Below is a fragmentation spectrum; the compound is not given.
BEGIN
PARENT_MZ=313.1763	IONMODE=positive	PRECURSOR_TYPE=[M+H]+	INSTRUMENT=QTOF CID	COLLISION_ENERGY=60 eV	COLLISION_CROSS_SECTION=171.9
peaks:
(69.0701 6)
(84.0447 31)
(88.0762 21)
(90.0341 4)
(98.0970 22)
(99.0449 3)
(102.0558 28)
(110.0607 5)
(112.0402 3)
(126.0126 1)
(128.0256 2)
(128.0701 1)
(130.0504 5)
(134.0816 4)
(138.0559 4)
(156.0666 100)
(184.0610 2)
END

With [M+H]+ as the ion type, we get M = 313.1763 - 1.0073 = 312.1690.
Exam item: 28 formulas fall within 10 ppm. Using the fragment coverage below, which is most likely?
C15H24N2O5 +1.6 ppm, 92%
C13H26F2N2O2S +2.3 ppm, 89%
C13H21FN6O2 -6.3 ppm, 53%
C15H24N2O5 is favoured by the fragmentation data (+1.6 ppm; RDBE 5).
Fragment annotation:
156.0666 C7H10NO3+, loss of C8H15NO2
134.0816 C5H12NO3+, loss of C10H13NO2
130.0504 C5H8NO3+, loss of C10H17NO2
110.0607 C6H8NO+, loss of C9H17NO4
102.0558 C4H8NO2+, loss of C11H17NO3
98.0970 C6H12N+, loss of C9H13NO5
88.0762 C4H10NO+, loss of C11H15NO4
84.0447 C4H6NO+, loss of C11H19NO4
69.0701 C5H9+, loss of C10H16N2O5
Cleavage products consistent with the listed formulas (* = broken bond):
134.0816 *N(CCOC)CC(=O)O
130.0504 *N(CCOC)CC(=O)O
110.0607 *C(=O)N(*)C1CCCC1
98.0970 *CN(*)C1CCCC1
Assigned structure COCCN(CC(=O)O)C(=O)C1CC(=O)N(C2CCCC2)C1; molecular formula C15H24N2O5.
Stereochemistry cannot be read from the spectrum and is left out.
